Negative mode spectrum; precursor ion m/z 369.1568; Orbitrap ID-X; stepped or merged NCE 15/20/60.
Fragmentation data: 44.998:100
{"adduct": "[M+HCOO]-", "formula": "C18H20N4O2", "rdbe": "11", "smiles": "c1cc(CNn2cnnc2)cc(OC)c1OCCc1ccccc1", "name": "N-[3-methoxy-4-(2-phenylethoxy)benzyl]-4H-1,2,4-triazol-4-amine"}
